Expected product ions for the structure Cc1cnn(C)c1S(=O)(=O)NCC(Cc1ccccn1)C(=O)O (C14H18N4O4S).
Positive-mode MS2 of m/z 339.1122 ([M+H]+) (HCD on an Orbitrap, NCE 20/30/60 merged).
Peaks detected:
Large (>30%): [118.0649 [C8H8N+],134.0600 [C8H8NO+],146.0600 [C9H8NO+],164.0707 [C9H10NO2+],339.1122 [C14H19N4O4S+]]
Medium (5-30%): [54.0336 [C3H4N+],91.0539 [C7H7+],97.0759 [C5H9N2+],106.0649 [C7H8N+],111.0551,117.0571 [C8H7N+],159.0223 [C5H7N2O2S+],163.0866 [C9H11N2O+],176.0491 [C5H10N3O2S+],243.0437 [C9H11N2O4S+],321.1020 [C14H17N4O3S+]]
